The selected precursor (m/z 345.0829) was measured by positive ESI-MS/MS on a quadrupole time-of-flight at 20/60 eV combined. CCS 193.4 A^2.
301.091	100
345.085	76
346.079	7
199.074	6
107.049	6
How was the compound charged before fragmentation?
[M+Na]+
Monoisotopic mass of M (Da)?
322.0929
Give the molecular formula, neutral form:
C16H13F3N2O2
Which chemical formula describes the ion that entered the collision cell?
C16H13F3N2NaO2+
Exercise: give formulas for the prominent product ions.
301.091 C15H13F3N2Na+
Rings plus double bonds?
10
Connectivity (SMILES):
CC(C)c1nc(C=Cc2cc(F)c(F)c(F)c2)ncc1C(=O)O
